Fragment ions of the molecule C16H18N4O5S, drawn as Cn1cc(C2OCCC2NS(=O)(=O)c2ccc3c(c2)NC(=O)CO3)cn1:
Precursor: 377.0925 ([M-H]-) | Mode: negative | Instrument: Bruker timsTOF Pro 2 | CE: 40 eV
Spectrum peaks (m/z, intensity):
strong (>30%): 118.0299 120.0461 147.0327 349.0982 377.0938
medium (5-30%): 119.0364 135.0328 347.0816
